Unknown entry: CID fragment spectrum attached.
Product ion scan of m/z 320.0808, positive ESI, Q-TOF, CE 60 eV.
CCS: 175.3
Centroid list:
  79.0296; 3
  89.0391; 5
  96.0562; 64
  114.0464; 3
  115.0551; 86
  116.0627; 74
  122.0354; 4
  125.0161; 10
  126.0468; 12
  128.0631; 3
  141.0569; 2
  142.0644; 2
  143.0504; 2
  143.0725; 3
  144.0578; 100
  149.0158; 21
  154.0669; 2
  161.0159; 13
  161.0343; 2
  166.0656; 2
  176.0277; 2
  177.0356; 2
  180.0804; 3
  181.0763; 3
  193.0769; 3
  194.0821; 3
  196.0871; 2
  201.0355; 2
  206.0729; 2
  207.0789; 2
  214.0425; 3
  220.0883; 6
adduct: [M+H]+
formula: C15H14ClN3O3
smiles: O=C(O)Cn1ccc(NC(=O)C2CC2c2ccccc2Cl)n1
